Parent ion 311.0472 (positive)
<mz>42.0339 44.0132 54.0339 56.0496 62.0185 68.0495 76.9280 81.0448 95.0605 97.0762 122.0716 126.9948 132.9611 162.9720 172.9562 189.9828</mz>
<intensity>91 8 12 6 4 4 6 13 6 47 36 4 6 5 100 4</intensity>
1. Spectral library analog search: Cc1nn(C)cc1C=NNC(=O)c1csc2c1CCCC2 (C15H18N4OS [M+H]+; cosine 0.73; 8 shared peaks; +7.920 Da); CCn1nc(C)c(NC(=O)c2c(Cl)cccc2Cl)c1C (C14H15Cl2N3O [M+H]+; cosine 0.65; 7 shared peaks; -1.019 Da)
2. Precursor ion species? [M+H]+
3. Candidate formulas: C8H9ClF2N6O3 (+2.1 ppm), C13H12Cl2N4O (+3.6 ppm), C9H17Cl2FO6 (+4.2 ppm), C10H9F3N2O6 (-4.3 ppm); 40 CHNOPSFCl formulas within 5 ppm
4. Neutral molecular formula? C13H12Cl2N4O
5. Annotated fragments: 172.9562 C7H3Cl2O+; 122.0716 C6H8N3+; 97.0762 C5H9N2+
6. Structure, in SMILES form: Clc1ccc(Cl)c(C(=O)NN=Cc2cn(C)nc2C)c1
7. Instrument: Orbitrap ID-X
8. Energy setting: NCE 60
